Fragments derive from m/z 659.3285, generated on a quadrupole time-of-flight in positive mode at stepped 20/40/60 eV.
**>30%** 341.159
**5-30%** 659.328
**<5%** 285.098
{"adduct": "[2M+Na]+", "formula": "C16H22N4O3", "fragments": "341.159 C16H22N4NaO3+", "name": "1-tert-butyl-N-cyclopropyl-N-(2,5-dioxopyrrolidin-3-yl)-5-methyl-1H-pyrazole-3-carboxamide", "smiles": "Cc1cc(C(=O)N(C2CC2)C2CC(=O)NC2=O)nn1C(C)(C)C"}
